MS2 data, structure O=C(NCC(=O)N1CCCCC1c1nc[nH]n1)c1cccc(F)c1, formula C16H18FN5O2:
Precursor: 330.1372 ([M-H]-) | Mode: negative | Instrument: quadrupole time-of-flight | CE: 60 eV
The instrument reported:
{68.024, 6.8}
{75.023, 10.3}
{81.032, 7.2}
{82.041, 3.1}
{94.041, 5.5}
{95.030, 16.9}
{99.019, 8.9}
{107.048, 26.6}
{114.034, 9.7}
{118.040, 6.8}
{121.062, 2.7}
{122.071, 2.8}
{134.041, 13.1}
{134.071, 7.9}
{149.083, 5.3}
{151.099, 100.0}
CCS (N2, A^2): 175.0
